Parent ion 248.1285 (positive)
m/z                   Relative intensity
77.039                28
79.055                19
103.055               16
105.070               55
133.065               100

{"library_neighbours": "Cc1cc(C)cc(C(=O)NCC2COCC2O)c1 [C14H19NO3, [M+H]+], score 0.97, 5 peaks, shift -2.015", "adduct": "[M+H]+", "formula": "C14H17NO3", "name": "2-[1-(3,5-dimethylphenyl)-N-(prop-2-en-1-yl)formamido]acetic acid", "smiles": "C=CCN(CC(=O)O)C(=O)c1cc(C)cc(C)c1", "instrument": "Bruker timsTOF Pro 2", "collision_energy": "20/40/60 eV combined", "ccs": "224.6"}
